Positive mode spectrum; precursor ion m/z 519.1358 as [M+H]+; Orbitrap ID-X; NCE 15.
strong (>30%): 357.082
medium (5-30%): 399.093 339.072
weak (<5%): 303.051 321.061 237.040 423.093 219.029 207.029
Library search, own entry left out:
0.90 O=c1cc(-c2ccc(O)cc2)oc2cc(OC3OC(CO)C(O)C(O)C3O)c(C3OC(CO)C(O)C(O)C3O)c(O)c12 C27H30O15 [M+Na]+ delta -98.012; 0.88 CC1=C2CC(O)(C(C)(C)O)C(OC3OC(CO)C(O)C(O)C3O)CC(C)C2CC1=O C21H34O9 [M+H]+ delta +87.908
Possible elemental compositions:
C21H26O15 (+2.6 ppm), C34H18N2O4 (+3.6 ppm), C20H33ClFO8PS (-4.1 ppm), C19H27Cl2F3N4O5 (-4.9 ppm); 286 CHNOPSFCl formulas within 5 ppm
Determine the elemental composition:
C21H26O15
Fragment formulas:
399.093 C17H19O11+, 357.082 C15H17O10+, 339.072 C15H15O9+
Precursor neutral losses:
C6H10O5 (an anhydrohexose) to 357.082, C6H12O6 (a hexose) to 339.072
Enter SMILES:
O=c1ccc2c(O)c(C3OC(CO)C(O)C(O)C3O)c(O)c(OC3OC(CO)C(O)C(O)C3O)c2o1
